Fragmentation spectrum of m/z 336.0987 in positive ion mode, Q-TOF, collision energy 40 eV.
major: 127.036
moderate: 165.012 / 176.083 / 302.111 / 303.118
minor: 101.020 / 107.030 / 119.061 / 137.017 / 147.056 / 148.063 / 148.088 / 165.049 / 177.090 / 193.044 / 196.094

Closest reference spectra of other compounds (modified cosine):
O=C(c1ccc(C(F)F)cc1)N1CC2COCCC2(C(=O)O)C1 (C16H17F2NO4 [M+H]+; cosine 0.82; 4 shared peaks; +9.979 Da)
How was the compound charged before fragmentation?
[M+H]+
What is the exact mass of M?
335.0904
Best-fit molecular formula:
C16H15F2N3OS
Substructures:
lactam, thioether, benzene ring, pyrimidine, aryl fluoride
Structure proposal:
O=C1C(Sc2ncccn2)CCCN1Cc1ccc(F)cc1F
Exam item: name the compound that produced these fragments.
1-[(2,4-difluorophenyl)methyl]-3-(pyrimidin-2-ylsulfanyl)piperidin-2-one
